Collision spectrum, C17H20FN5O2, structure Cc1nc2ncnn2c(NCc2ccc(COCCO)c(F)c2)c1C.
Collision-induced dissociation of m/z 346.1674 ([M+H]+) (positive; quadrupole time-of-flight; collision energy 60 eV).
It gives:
+++, > 30 %: [91.0547, 109.0457]
++, 5–30 %: [83.0296, 95.0299, 95.0484, 111.0611, 138.0485, 164.0941]
+, ≤ 5 %: [75.0232, 89.0390, 90.0467, 95.0605, 97.0449, 103.0551, 115.0548, 122.0534, 122.0716, 123.0608, 123.0800, 162.0780]
CCS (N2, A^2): 168.8
